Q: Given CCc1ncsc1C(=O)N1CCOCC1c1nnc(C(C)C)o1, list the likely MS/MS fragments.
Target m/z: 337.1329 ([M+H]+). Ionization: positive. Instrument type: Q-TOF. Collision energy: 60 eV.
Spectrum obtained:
(85.0110 : 1000) | (87.0068 : 55) | (112.0223 : 499) | (113.0064 : 72) | (139.0334 : 62) | (140.0172 : 975)
(142.0138 : 59) | (183.0223 : 64)
Ion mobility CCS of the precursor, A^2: 183.2
